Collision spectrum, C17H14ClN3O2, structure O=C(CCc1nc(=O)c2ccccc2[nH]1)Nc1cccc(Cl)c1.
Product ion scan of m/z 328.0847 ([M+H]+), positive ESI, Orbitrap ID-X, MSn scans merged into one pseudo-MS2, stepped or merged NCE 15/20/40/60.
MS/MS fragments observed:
201.0657  1.00
173.0710  0.81
92.0494  0.14
54.0338  0.11
132.0444  0.09
328.0846  0.09
130.0651  0.09
155.0603  0.07
120.0444  0.07
65.0385  0.05
95.0491  0.05
55.0179  0.03
